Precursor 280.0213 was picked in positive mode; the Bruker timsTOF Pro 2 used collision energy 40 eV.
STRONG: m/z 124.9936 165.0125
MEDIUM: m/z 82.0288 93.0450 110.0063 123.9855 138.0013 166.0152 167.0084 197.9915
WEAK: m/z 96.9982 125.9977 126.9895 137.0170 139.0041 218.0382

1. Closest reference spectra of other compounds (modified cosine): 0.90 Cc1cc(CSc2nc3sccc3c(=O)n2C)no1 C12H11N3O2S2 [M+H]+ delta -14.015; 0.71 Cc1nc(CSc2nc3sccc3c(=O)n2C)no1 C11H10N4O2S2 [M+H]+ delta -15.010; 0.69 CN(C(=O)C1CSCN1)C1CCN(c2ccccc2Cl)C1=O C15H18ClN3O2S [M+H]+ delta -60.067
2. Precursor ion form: [M+H]+
3. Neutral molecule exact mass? 279.0136
4. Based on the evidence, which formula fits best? C11H9N3O2S2
5. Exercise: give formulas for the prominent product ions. 197.9915 C7H6N2OS2+, 165.0125 C7H5N2OS+, 96.9982 C4H3NS+, 82.0288 C4H4NO+
6. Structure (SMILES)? Cn1c(SCc2ccon2)nc2sccc2c1=O
